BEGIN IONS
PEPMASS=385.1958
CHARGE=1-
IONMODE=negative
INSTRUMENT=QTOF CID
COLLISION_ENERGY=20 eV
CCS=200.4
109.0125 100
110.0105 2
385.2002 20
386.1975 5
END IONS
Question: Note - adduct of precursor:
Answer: [M-H]-
Question: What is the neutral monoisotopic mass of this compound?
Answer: 386.2028
Question: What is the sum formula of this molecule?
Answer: C22H30N2O2S
Question: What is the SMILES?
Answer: O=C(CCNC(=O)C12CC3CC(CC(C3)C1)C2)NCCSc1ccccc1
Question: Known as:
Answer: 3-[(adamantan-1-yl)formamido]-N-[2-(phenylsulfanyl)ethyl]propanamide
